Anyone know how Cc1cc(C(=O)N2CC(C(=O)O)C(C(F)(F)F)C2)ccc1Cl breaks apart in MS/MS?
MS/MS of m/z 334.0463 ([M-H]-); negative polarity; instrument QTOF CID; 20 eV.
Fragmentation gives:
119.032 (33, C5H5F2O-), 122.025 (9, C6H4NO2-), 150.012 (59, C8H5ClN-), 168.022 (26, C8H7ClNO-), 202.043 (8, C12H9ClN-), 230.038 (43, C13H9ClNO-), 250.045 (19), 270.051 (10), 290.057 (11, C13H12ClF3NO-), 314.040 (13, C14H11ClF2NO3-), 334.047 (100, C14H12ClF3NO3-)
Ion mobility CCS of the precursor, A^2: 170.5
